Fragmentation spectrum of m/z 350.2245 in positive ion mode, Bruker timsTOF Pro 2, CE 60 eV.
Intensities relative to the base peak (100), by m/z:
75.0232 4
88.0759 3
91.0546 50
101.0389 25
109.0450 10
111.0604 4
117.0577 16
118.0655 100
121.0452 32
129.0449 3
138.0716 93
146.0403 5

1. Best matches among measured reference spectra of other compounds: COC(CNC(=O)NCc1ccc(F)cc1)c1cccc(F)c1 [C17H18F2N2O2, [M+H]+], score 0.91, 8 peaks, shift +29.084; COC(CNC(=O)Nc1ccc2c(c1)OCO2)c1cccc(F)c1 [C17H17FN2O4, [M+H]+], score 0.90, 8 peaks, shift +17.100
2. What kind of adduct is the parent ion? [M+H]+
3. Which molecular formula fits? C19H28FN3O2
4. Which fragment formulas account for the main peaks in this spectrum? 146.0403 C9H5FN+; 138.0716 C8H9FN+; 121.0452 C8H6F+; 118.0655 C8H8N+; 117.0577 C8H7N+; 109.0450 C7H6F+; 101.0389 C8H5+; 91.0546 C7H7+
5. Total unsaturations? 7
6. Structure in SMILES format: O=C(NCC(c1ccc(F)cc1)N1CCOCC1)NC1CCCCC1
